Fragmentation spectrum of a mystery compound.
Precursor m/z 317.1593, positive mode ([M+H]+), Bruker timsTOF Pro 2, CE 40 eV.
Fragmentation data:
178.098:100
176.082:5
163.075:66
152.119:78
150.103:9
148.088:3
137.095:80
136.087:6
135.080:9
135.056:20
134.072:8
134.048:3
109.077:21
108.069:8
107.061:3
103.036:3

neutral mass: 316.1511
precursor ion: C14H20F3N4O+
fragments: 178.098 C9H12N3O+; 176.082 C9H10N3O+; 152.119 C8H14N3+; 136.087 C7H10N3+; 135.056 C7H7N2O+; 134.072 C7H8N3+; 134.048 C7H6N2O+; 109.077 C6H9N2+
formula: C14H19F3N4O
rdbe: 6
groups: aniline nitrogen, urea, pyridine, trifluoromethyl
smiles: FC(F)(F)C1CC1CNC(=O)Nc1ccc(C)nc1N(C)C
